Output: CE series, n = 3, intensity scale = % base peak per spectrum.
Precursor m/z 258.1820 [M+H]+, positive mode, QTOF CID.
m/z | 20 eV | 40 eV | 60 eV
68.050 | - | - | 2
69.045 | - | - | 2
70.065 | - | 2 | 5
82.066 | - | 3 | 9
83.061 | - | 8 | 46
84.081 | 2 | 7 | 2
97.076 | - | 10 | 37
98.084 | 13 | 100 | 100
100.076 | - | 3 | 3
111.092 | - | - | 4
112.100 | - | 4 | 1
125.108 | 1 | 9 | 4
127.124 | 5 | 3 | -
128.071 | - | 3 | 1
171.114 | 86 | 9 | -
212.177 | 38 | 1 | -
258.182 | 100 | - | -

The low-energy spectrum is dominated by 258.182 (C12H24N3O3+), the high-energy spectrum by 98.084 (C5H10N2+).
fragments: 212.177 C11H22N3O+, 171.114 C8H15N2O2+, 98.084 C5H10N2+, 97.076 C5H9N2+, 83.061 C4H7N2+
formula: C12H23N3O3
smiles: CC(C)NC(=O)CN1CCN(C(C)C(=O)O)CC1
